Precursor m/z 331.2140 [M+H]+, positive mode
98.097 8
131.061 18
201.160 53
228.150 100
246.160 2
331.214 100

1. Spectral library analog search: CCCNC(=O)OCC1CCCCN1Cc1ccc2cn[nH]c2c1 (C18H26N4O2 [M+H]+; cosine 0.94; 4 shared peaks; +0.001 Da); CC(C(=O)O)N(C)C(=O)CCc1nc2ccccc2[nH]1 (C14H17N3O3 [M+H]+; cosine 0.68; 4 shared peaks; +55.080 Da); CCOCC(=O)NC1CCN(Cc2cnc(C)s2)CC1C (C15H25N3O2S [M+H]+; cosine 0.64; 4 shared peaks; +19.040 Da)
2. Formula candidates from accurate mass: C11H26N10S (+1.4 ppm), C9H28FN8O2P (+3.1 ppm), C18H26N4O2 (+3.5 ppm), C11H23FN10O (+8.1 ppm); 19 CHNOPSFCl formulas within 10 ppm
3. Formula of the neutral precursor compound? C18H26N4O2
4. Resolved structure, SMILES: CC(C)NC(=O)OCC1CCCCN1Cc1ccc2cn[nH]c2c1
5. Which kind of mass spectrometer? Bruker timsTOF Pro 2
6. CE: 20 eV
7. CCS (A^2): 182.1
